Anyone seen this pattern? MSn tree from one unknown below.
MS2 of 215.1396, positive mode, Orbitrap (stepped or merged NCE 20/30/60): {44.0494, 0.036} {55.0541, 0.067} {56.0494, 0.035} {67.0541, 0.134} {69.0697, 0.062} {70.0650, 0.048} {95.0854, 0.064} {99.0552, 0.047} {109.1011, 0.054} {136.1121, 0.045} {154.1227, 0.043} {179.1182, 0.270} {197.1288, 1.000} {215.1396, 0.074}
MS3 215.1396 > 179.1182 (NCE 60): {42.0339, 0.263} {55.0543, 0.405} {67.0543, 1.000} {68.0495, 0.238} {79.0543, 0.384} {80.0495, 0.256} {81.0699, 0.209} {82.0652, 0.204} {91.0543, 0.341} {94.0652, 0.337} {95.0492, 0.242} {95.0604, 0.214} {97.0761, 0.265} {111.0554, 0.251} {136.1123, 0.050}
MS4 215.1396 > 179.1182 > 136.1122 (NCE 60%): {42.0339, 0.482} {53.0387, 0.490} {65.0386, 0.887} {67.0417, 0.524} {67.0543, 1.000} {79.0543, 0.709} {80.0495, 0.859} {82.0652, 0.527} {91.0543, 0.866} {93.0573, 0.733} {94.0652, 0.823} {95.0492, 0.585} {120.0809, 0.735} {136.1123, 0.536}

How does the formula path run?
C10H19N2O3+ -(H4O2)-> C10H15N2O+ -(CHNO)-> C9H14N+
Adduct: [M+H]+
Formula: C10H18N2O3
Np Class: Alkaloids > Histidine alkaloids > Imidazole alkaloids
Name: d-Desthiobiotin
Smiles: CC1NC(=O)NC1CCCCCC(=O)O
Reported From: Escherichia coli
